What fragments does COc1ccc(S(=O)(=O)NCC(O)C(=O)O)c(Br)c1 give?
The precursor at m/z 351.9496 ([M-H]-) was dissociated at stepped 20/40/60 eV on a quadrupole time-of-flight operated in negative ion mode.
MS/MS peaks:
strong (>30%): 263.9335 [C7H7BrNO3S-] 351.9492 [C10H11BrNO6S-]
medium (5-30%): 78.9190 [Br-] 184.9486 228.0346 [C9H10NO4S-]
weak (<5%): 77.9657 [NO2S-] 187.0095 248.9111 272.0254 [C10H10NO6S-]
